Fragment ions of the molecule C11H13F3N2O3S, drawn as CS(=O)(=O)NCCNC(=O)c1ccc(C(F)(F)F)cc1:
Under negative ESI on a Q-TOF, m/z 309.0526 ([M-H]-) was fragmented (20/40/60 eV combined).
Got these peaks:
* 309.052 -> 100 = C11H12F3N2O3S-
* 231.079 -> 30
* 145.028 -> 17 = C7H4F3-
* 93.998 -> 69 = CH4NO2S-
* 78.974 -> 17 = HNO2S-
